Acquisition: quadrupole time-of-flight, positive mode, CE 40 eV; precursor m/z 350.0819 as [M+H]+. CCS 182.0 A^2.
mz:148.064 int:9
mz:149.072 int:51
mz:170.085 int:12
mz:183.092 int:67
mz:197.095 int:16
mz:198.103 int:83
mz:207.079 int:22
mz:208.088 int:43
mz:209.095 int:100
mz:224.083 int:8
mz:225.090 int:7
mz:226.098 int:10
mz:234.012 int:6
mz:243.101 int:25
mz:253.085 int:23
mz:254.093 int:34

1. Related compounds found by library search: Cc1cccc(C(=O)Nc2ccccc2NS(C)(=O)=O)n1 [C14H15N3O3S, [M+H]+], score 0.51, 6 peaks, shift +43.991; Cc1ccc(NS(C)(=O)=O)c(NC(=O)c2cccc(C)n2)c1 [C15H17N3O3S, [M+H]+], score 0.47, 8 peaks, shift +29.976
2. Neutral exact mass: 349.0732
3. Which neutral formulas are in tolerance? C15H15N3O5S (+4.0 ppm), C18H11F4NO2 (+5.8 ppm), C10H19ClF2N3O4P (-6.7 ppm), C18H17F2NS2 (-6.9 ppm); 99 CHNOPSFCl formulas within 10 ppm
4. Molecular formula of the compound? C15H15N3O5S
5. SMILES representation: Cc1ccc(NS(C)(=O)=O)c(NC(=O)c2cccc(C(=O)O)n2)c1
